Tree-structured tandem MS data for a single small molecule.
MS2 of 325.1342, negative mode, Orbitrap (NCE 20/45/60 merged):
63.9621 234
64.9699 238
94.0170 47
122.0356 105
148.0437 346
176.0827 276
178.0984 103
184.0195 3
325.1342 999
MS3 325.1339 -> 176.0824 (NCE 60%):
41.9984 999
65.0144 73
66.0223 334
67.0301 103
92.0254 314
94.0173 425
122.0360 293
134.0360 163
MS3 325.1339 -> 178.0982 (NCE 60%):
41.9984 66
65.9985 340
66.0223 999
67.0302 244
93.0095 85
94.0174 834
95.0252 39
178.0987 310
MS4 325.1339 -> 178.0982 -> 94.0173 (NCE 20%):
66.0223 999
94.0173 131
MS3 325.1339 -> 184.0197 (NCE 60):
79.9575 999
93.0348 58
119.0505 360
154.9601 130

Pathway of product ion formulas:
C14H21N4O3S- -(C5H11NO2S)-> C9H10N3O-
C14H21N4O3S- -(C5H9NO2S)-> C9H12N3O- -(C5H10N)-> C4H2N2O-
{"adduct": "[M-H]-", "formula": "C14H22N4O3S", "smiles": "O=C(c1cn[nH]c1)N1CCC(S(=O)(=O)N2CCCCC2)CC1"}
